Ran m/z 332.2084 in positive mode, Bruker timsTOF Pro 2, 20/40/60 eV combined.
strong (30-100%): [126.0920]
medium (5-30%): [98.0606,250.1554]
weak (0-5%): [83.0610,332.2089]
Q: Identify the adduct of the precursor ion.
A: [M+H]+
Q: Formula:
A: C17H25N5O2
Q: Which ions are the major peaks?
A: 250.1554 C13H20N3O2+; 126.0920 C7H12NO+; 98.0606 C5H8NO+; 83.0610 C4H7N2+
Q: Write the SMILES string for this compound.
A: CCN1CCOC(CNC(=O)Cc2ccc[nH]2)C1c1nccn1C
Q: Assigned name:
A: N-{[(2S,3S)-4-ethyl-3-(1-methyl-1H-imidazol-2-yl)morpholin-2-yl]methyl}-2-(1H-pyrrol-2-yl)acetamide
